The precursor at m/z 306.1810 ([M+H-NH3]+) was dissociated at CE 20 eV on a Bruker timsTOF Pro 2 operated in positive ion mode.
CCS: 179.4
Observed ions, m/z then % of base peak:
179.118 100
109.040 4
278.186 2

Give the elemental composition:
C16H26N4O3
Fragment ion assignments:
179.118 C10H15N2O+, 109.040 C5H5N2O+
Structural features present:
amide; methoxy; pyrrolidine; pyrazole
Structure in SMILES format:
C1(OC)CC(C(N)=O)N(C(=O)c2cnn(C(CC)CC)c2C)C1
